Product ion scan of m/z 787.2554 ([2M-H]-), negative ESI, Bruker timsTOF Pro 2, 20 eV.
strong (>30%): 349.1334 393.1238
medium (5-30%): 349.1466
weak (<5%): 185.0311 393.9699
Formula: C17H22N4O5S
